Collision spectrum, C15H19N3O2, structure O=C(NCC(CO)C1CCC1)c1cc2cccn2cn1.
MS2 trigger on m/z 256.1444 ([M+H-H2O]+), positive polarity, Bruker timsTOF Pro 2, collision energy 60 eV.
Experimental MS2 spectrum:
Minor [0-5%]:
77.041; 144.055 [C8H6N3+]
Moderate [5-30%]:
63.024; 145.038 [C8H5N2O+]
Major [30-100%]:
90.034; 117.045 [C7H5N2+]
CCS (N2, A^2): 158.0
